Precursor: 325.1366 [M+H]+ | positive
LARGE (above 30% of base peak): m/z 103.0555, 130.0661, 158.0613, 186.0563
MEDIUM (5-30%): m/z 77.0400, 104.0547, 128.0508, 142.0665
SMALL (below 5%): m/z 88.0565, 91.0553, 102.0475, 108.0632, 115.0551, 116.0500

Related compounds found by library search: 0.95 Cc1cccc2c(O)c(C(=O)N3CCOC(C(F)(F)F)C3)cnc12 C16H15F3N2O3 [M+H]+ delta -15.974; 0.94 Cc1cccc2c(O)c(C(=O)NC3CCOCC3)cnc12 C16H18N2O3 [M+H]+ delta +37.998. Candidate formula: C16H18F2N2O3. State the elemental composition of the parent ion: C16H19F2N2O3+. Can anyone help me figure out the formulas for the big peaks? 130.0661 C6H9FNO+; 128.0508 C6H7FNO+; 103.0555 C5H8FO+. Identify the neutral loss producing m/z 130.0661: C10H10FNO2. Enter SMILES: COCCN(CC(F)F)C(=O)c1cnc2c(C)cccc2c1O. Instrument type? Bruker timsTOF Pro 2. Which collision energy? 60 eV. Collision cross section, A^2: 170.8.
